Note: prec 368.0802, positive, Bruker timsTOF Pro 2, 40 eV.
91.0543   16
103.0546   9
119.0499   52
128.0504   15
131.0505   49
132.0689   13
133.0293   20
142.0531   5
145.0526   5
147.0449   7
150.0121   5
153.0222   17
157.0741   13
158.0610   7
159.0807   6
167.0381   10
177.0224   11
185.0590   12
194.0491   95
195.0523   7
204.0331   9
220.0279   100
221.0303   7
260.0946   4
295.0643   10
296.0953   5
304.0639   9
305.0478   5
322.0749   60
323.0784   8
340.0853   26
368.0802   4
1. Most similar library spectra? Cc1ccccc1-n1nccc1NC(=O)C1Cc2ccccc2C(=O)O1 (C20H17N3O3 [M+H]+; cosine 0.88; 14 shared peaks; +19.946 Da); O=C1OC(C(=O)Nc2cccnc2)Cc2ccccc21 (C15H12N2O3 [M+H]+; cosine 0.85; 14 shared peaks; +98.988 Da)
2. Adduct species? [M+H]+
3. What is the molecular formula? C19H14ClN3O3
4. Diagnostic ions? 91.0543 = benzyl/tropylium
5. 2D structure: C1c2ccccc2C(=O)OC1C(=O)Nc1ccnn1-c1ccc(Cl)cc1
